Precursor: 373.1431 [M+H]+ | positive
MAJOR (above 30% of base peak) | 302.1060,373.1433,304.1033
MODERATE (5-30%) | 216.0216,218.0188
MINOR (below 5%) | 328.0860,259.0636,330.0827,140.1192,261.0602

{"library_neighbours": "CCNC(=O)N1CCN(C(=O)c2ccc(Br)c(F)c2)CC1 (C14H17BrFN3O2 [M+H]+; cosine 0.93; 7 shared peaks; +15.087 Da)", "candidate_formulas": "C19H21ClN4O2 (+1.4 ppm), C15H14F2N10 (-3.4 ppm), C17H25FN2O2S2 (+4.5 ppm), C19H26F2OS2 (-9.4 ppm); 106 CHNOPSFCl formulas within 10 ppm", "formula": "C19H21ClN4O2", "fragments": "328.0860 C17H15ClN3O2+, 302.1060 C16H17ClN3O+, 216.0216 C12H7ClNO+", "smiles": "CCNC(=O)N1CCN(C(=O)c2cncc(-c3ccc(Cl)cc3)c2)CC1", "instrument": "Bruker timsTOF Pro 2", "collision_energy": "20 eV", "ccs": "194.1"}
